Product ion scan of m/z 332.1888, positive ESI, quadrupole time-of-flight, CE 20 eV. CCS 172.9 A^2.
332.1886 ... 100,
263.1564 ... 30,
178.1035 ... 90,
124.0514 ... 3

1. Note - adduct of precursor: [M+H]+
2. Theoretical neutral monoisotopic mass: 331.1808
3. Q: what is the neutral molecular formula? C17H22FN5O
4. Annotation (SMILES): CN(C(=O)CCn1cncn1)C1CCN(c2ccc(F)cc2)CC1
